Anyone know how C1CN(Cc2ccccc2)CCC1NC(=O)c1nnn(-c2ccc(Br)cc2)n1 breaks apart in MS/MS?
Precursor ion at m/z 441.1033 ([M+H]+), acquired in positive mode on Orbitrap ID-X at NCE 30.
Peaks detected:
DOMINANT, >30%: 91.0538 [C7H7+]; 217.1336 [C13H17N2O+]. INTERMEDIATE, 5-30%: 174.1276 [C12H16N+]. MINOR, <5%: 82.0647 [C5H8N+]; 111.0912 [C6H11N2+]; 172.1121 [C12H14N+]; 196.9709.
